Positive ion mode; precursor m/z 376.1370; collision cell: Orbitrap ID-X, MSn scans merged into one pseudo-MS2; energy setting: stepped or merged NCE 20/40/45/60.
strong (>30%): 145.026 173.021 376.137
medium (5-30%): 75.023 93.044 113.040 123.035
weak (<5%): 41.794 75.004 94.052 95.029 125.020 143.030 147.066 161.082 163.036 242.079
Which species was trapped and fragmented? [M+H]+. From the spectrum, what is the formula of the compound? C18H16F3N5O. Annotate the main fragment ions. 242.079 C12H11F3NO+; 173.021 C8H4F3O+; 147.066 C7H7N4+; 145.026 C7H4F3+; 125.020 C7H3F2+; 93.044 C5H5N2+; 75.023 C6H3+. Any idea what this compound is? 1-{[1,2,4]TRIAZOLO[4,3-A]PYRIDIN-3-YL}-4-[4-(TRIFLUOROMETHYL)BENZOYL]PIPERAZINE. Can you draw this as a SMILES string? O=C(c1ccc(C(F)(F)F)cc1)N1CCN(c2nnc3ccccn23)CC1.
